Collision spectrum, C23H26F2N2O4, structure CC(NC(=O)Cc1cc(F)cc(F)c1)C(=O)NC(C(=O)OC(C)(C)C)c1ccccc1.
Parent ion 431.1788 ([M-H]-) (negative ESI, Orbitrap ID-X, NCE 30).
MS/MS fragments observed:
[41.9981,22] / [116.0502,9] / [127.0361,24] / [153.0154,18] / [160.0398,5] / [170.0419,7] / [186.0555,10] / [203.0819,100] / [277.1547,6]
